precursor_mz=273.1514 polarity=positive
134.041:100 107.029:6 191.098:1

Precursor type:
[M+H]+
Formulas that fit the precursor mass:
C15H17FN4 (+1.5 ppm), C11H23ClF2N2O (-9.5 ppm), C9H22ClFN4O2 (+9.5 ppm); 13 CHNOPSFCl formulas within 10 ppm
Assigned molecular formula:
C15H17FN4
Peak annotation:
134.041 C8H5FN+, 107.029 C7H4F+
Contained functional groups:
secondary amine; nitrile; benzene ring; pyrazole; aryl fluoride
Proposed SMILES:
Cc1cnn(CC(C)NCc2cc(C#N)ccc2F)c1
Identity:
4-fluoro-3-({[1-(4-methyl-1H-pyrazol-1-yl)propan-2-yl]amino}methyl)benzonitrile
Instrument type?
Bruker timsTOF Pro 2
Which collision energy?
40 eV
CCS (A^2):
165.8
